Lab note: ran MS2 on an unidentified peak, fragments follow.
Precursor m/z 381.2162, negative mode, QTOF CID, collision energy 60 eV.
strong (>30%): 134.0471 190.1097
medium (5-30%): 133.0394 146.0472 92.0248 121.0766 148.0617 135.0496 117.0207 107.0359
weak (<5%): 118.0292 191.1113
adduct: [M-H]-
neutral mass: 382.2230
precursor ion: C19H25N8O-
fragments: 190.1097 C9H12N5-, 148.0617 C6H6N5-, 146.0472 C6H4N5-, 134.0471 C5H4N5-, 133.0394 C7H5N2O-, 121.0766 C7H9N2-, 117.0207 C5HN4-
formula: C19H26N8O
rdbe: 11
groups: lactam, pyrazole, pyrimidine
smiles: CN1C(=O)CC(CNc2ncnc3c2cnn3C(C)(C)C)C1c1cnn(C)c1
